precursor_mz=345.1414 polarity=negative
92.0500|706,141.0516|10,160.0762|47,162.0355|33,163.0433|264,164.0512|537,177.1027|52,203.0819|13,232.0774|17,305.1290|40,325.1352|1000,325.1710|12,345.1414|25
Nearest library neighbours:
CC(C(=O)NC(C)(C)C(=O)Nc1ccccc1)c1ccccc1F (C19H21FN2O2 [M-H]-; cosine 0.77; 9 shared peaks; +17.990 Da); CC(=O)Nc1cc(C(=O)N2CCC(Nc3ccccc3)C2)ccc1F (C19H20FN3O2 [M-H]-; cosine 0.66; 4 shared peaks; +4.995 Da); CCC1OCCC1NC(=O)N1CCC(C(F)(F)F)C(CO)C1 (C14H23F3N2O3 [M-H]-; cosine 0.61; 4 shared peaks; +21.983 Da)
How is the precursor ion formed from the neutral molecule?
[M-H]-
Which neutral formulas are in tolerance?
C19H20F2N2O2 (-1.8 ppm), C13H28ClFN2O3S (-1.9 ppm), C12H17F3N8O (+2.7 ppm), C12H26O11 (+3.4 ppm); 35 CHNOPSFCl formulas within 5 ppm
Formula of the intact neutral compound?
C19H20F2N2O2
Major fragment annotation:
325.1352 C19H18FN2O2-, 305.1290 C19H17N2O2-, 177.1027 C10H13N2O-, 164.0512 C9H7FNO-, 162.0355 C9H5FNO-, 160.0762 C10H10NO-, 92.0500 C6H6N-
Which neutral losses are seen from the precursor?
FH (hydrogen fluoride) to 325.1352
Present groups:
amide, benzene ring, aryl fluoride
Enter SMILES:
CC(C(=O)NC(C)(C)C(=O)Nc1ccccc1)c1c(F)cccc1F
MS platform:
Orbitrap ID-X
Collision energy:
20% (normalized)
